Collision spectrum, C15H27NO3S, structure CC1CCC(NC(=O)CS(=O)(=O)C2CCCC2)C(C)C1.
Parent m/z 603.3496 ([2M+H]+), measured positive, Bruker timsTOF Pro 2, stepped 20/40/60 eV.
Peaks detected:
strong (>30%): 302.1793 192.0697
medium (5-30%): 124.0071 105.9968 111.1179
weak (<5%): 170.1546
